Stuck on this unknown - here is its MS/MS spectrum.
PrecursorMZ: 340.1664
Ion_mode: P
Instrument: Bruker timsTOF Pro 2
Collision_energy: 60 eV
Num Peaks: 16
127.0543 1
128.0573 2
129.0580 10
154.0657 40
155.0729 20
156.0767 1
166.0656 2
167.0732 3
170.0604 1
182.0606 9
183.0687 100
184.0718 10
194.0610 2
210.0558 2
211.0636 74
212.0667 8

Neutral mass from [M+H]+: 340.1664 - 1.0073 = 339.1591 Da.
How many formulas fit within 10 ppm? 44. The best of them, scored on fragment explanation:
C19H21N3O3 +2.5 ppm, 84%
C10H26N7O2PS -4.4 ppm, 69%
C13H22N7O2P +5.5 ppm, 83%
C12H18FN9O2 +7.0 ppm, 82%
Coverage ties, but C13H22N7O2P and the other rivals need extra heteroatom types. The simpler C19H21N3O3 is right (+2.5 ppm; RDBE 11).
Product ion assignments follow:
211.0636 C13H9NO2+, loss of C6H13N2O
183.0687 C12H9NO+, loss of C7H13N2O2
182.0606 C12H8NO+, loss of C7H14N2O2
167.0732 C12H9N+, loss of C7H13N2O3
155.0729 C11H9N+, loss of C8H13N2O3
154.0657 C11H8N+, loss of C8H14N2O3
129.0580 C9H7N+, loss of C10H15N2O3
Substructures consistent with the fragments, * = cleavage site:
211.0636 *Oc1ccccc1Nc1ccccc1C(*)=O
183.0687 *Oc1ccccc1Nc1ccccc1*
182.0606 *Oc1ccccc1Nc1ccccc1*
167.0732 *c1ccccc1Nc1ccccc1*
The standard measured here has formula C19H21N3O3 and structure COc1ccccc1Nc1ccccc1C(=O)NC1CCC(=O)NC1.
